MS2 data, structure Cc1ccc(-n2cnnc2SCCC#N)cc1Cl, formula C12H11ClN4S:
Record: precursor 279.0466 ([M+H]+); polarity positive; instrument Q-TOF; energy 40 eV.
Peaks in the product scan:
167.0378:999 226.0204:664 141.0344:207 156.9880:196 91.0544:169 125.0156:145 164.0410:144 190.0439:140 131.0609:132 126.0231:129
Collision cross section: 159.6
